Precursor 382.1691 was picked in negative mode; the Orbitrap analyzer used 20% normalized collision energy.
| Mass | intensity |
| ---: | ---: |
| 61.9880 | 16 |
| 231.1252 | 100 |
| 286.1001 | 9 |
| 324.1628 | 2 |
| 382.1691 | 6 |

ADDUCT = [M-H]-
CANDIDATE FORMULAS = C21H26N3O2P (+0.3 ppm), C20H22FN5O2 (+1.6 ppm), C16H30FNO6S (-3.7 ppm), C15H23ClFN9 (+3.9 ppm), C12H27ClFN9S (-4.9 ppm); 33 CHNOPSFCl formulas within 5 ppm
FORMULA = C20H22FN5O2
SMILES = CCCc1cc(=O)n(CC(=O)Nc2cccc(F)c2)c(-n2nc(C)cc2C)n1
